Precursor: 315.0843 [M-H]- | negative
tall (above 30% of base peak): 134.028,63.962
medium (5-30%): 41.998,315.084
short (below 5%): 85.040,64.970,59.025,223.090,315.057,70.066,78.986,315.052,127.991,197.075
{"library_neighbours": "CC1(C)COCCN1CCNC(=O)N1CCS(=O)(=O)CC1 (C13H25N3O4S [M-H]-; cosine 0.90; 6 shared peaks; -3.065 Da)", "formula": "C13H20N2O3S2", "fragments": "134.028 C4H8NO2S-; 85.040 C3H5N2O-; 64.970 HO2S-; 63.962 O2S-; 41.998 CNO-", "diagnostic_ions": "41.998 = cyanate", "rdbe": "5", "groups": "sulfone; urea; thiophene", "smiles": "Cc1ccc(CC(C)NC(=O)N2CCS(=O)(=O)CC2)s1", "instrument": "Orbitrap ID-X", "collision_energy": "NCE 15/20/60 merged"}
